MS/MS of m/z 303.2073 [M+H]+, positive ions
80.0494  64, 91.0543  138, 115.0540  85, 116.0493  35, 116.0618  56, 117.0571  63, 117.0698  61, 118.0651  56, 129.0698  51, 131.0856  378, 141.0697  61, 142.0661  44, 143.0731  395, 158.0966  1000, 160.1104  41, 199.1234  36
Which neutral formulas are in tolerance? C15H27FN2O3 (-1.8 ppm), C18H26N2O2 (+2.0 ppm), C16H31O3P (-3.5 ppm); 10 CHNOPSFCl formulas within 10 ppm. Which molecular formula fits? C18H26N2O2. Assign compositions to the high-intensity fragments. 158.0966 C11H12N+; 143.0731 C10H9N+; 131.0856 C10H11+. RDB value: 7. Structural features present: methoxy, tertiary amine, nitrile, benzene ring, pyrrolidine. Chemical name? 2-(2-{[(2S,4R)-4-methoxy-2-(methoxymethyl)pyrrolidin-1-yl]methyl}phenyl)-2-methylpropanenitrile. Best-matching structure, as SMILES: C(c1ccccc1C(C)(C)C#N)N1CC(OC)CC1COC. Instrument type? Bruker timsTOF Pro 2. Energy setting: 40 eV. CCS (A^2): 167.6.
